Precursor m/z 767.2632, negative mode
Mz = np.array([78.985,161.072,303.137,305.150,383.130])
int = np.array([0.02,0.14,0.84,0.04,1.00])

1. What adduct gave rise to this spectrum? [2M-H]-
2. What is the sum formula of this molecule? C17H24N2O6S
3. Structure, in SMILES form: Cc1ccccc1N(CC(=O)NC1(CC(=O)O)CCOCC1)S(C)(=O)=O
4. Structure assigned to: 2-(4-{2-[N-(2-methylphenyl)methanesulfonamido]acetamido}oxan-4-yl)acetic acid
5. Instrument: Bruker timsTOF Pro 2
6. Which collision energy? 20/40/60 eV combined
7. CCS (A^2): 264.0
